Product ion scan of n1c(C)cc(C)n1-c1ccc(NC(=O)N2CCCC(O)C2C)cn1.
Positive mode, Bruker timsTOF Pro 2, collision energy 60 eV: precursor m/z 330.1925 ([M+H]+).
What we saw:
m/z:
172.063,171.056,215.094,119.025,174.067,91.030,173.062,147.056,159.046,183.044,158.048,131.061
Intensity:
1.00,0.96,0.85,0.79,0.66,0.21,0.21,0.19,0.18,0.16,0.14,0.14
ion:
-,C10H7N2O+,C11H11N4O+,C6H3N2O+,C9H8N3O+,C5H3N2+,-,C8H7N2O+,-,-,-,-
Ion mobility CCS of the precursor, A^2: 187.3
